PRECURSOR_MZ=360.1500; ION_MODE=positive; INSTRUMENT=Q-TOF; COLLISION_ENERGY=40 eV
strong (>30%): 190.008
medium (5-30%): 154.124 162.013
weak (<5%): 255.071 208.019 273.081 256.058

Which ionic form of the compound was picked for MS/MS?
[M+H]+
Possible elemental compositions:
C17H21N5O2S (+3.1 ppm), C12H27FN3O4PS (-4.6 ppm), C12H21F4N5OS (+6.8 ppm); 72 CHNOPSFCl formulas within 10 ppm
So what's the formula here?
C17H21N5O2S
What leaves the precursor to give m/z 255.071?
C4H11NO2
Which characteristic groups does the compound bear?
amide, tertiary amine, morpholine, pyrrolidine, thiazole
SMILES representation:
CC1C(N2CCOCC2)CCN1C(=O)c1csc(-c2cnccn2)n1
Record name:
4-[(2R,3R)-2-methyl-1-[2-(pyrazin-2-yl)-1,3-thiazole-4-carbonyl]pyrrolidin-3-yl]morpholine
